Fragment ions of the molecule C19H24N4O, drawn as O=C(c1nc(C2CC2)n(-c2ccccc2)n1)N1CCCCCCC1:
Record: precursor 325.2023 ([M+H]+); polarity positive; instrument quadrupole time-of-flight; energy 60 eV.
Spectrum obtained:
m/z:77.039 | ab:30 | ion:C6H5+; m/z:89.039 | ab:13; m/z:90.035 | ab:23; m/z:117.045 | ab:100; m/z:143.073 | ab:3
m/z:145.040 | ab:6; m/z:212.083 | ab:36 | ion:C12H10N3O+
